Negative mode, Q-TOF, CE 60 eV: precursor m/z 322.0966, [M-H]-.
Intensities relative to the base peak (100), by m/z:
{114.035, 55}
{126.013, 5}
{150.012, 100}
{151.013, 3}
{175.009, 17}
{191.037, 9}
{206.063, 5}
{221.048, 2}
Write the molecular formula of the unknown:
C15H18ClN3O3
Suggested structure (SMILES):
c1(C)nn(-c2ccc(Cl)cc2)cc1C(=O)NC(C)(CO)CO
